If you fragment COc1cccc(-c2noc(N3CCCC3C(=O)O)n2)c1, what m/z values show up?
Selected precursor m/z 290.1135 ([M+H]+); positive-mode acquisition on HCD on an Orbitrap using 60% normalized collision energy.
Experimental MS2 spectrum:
<pre>
m/z 68.049 intensidad 31
m/z 70.065 intensidad 999
m/z 77.038 intensidad 28
m/z 92.025 intensidad 42
m/z 95.049 intensidad 113
m/z 105.044 intensidad 22
m/z 114.055 intensidad 146
m/z 125.059 intensidad 66
m/z 149.071 intensidad 31
</pre>
